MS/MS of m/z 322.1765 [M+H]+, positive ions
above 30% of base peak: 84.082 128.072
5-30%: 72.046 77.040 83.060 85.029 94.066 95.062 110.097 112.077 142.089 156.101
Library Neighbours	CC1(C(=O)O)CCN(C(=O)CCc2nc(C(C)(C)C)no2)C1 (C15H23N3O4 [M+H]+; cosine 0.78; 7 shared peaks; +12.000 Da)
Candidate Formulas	C9H23N9O2S (-1.0 ppm), C16H23N3O4 (+1.1 ppm), C13H24FN3O5 (-2.4 ppm), C14H28NO5P (-4.0 ppm), C14H22F3N3O2 (+8.8 ppm); 25 CHNOPSFCl formulas within 10 ppm
Formula	C16H23N3O4
Smiles	CC1(C(=O)O)CCN(C(=O)CCc2nc(C3CCCC3)no2)C1
Instrument	Bruker timsTOF Pro 2
Collision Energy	60 eV
Ccs	179.7
